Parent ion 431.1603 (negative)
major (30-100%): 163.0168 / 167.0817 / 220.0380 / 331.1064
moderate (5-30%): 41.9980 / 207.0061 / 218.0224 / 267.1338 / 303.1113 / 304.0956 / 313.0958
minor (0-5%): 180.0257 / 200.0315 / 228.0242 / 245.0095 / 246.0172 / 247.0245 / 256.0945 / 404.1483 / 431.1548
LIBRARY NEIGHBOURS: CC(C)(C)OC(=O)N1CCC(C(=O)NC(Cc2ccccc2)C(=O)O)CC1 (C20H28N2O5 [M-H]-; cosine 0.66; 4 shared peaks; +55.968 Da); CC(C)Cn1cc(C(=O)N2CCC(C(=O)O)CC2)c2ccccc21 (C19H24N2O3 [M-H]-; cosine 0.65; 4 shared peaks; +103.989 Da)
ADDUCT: [M-H]-
FORMULA: C20H24F4N2O4
FRAGMENTS: 267.1338 C13H19N2O4-; 41.9980 CNO-
DIAGNOSTIC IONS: 41.9980 = cyanate
SMILES: CC(C)(C)OC(=O)N1CCC(C(=O)NCC(=O)c2ccc(F)c(C(F)(F)F)c2)CC1
INSTRUMENT: Orbitrap ID-X
COLLISION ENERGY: NCE 45%
